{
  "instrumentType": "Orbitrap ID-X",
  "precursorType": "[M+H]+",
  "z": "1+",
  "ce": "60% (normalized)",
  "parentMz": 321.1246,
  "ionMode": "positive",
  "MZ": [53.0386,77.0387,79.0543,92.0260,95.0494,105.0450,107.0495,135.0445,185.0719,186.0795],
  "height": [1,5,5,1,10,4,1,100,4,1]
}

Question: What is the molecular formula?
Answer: C19H16N2O3
Question: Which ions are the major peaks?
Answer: 185.0719 C11H9N2O+, 135.0445 C8H7O2+, 95.0494 C6H7O+, 79.0543 C6H7+, 77.0387 C6H5+
Question: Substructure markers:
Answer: 135.0445 = methylenedioxybenzyl or methoxybenzoyl; 77.0387 = phenyl
Question: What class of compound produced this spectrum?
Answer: Isoquinolines and derivatives / Isoquinolones and derivatives
Question: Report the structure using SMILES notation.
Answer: COc1ccccc1C(=O)N1CCn2c1cc1ccccc1c2=O
